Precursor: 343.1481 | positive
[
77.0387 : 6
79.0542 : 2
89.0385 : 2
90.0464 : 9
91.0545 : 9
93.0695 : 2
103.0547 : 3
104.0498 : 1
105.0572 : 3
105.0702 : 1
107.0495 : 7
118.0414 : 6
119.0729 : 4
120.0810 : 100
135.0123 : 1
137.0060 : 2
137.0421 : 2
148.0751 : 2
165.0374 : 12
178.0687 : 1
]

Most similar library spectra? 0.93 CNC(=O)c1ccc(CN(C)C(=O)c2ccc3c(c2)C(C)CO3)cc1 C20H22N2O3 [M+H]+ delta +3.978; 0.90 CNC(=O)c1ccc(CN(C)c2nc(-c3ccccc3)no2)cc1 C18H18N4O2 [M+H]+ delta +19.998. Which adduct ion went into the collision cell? [M+H]+. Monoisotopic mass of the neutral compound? 342.1402. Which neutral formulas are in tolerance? C19H19F5 (+0.4 ppm), C19H22N2O2S (+1.8 ppm), C21H20F2O2 (-6.8 ppm); 65 CHNOPSFCl formulas within 10 ppm. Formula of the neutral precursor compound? C19H22N2O2S. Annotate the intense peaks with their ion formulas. 165.0374 C9H9OS+, 120.0810 C8H10N+, 119.0729 C8H9N+, 118.0414 C8H6O+, 107.0495 C7H7O+, 91.0545 C7H7+, 90.0464 C7H6+, 77.0387 C6H5+. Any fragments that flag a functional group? 91.0545 = benzyl/tropylium; 77.0387 = phenyl. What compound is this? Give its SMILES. CNC(=O)c1ccc(CN(C)C(=O)c2cc3c(s2)CCCC3)cc1. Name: N-methyl-N-{[4-(methylcarbamoyl)phenyl]methyl}-4,5,6,7-tetrahydro-1-benzothiophene-2-carboxamide. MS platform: Bruker timsTOF Pro 2. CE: 60 eV. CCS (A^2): 190.4.
